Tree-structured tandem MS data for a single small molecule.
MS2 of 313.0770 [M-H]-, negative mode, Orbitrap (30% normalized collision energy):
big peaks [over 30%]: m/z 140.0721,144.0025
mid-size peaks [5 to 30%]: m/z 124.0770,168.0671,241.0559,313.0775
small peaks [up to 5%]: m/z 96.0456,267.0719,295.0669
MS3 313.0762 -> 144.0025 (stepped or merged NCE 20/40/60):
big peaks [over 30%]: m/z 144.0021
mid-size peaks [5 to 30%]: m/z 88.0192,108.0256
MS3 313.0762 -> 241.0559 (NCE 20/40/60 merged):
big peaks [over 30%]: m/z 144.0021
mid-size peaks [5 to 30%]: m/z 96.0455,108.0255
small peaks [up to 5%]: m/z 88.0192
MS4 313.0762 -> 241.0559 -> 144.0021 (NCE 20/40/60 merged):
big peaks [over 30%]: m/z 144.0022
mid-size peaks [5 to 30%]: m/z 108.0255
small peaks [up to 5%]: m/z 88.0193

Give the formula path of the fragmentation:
C14H15ClFN2O3- -(C8H11NO3)-> C6H4ClFN-
C14H15ClFN2O3- -(C3H4O2)-> C11H11ClFN2O- -(C5H7NO)-> C6H4ClFN-
FORMULA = C14H16ClFN2O3
SMILES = CC1(C(=O)O)CCCN1CC(=O)Nc1ccc(F)cc1Cl
